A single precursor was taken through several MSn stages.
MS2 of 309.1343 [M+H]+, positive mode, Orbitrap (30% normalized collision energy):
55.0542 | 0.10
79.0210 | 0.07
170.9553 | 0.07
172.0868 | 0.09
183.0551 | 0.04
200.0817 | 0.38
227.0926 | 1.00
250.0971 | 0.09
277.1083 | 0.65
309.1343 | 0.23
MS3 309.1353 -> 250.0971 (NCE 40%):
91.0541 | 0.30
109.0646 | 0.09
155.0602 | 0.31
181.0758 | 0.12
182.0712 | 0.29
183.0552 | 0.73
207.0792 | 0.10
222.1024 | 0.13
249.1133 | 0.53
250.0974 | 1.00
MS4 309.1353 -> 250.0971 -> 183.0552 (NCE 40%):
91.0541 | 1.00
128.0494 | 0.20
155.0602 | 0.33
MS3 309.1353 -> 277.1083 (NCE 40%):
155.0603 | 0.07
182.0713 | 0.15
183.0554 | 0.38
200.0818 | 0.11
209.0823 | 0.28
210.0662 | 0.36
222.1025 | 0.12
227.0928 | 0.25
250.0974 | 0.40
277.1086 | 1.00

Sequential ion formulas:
C17H17N4O2+ -(CH4O)-> C16H13N4O+
formula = C17H16N4O2
smiles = C(C#CCn1cnc2c(cnn2-c2ccc(C)cc2)c1=O)OC
